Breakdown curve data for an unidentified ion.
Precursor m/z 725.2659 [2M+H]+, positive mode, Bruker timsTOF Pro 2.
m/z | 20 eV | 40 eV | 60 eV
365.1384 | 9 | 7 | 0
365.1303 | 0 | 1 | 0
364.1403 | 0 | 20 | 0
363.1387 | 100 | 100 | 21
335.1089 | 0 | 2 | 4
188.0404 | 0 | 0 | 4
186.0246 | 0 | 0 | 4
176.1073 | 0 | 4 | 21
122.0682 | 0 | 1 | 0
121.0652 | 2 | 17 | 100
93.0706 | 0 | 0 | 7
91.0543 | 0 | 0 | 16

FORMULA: C18H22N2O4S
SMILES: CCOc1ccc(S(=O)(=O)N(Cc2ccccc2OC)C2CC2)cn1
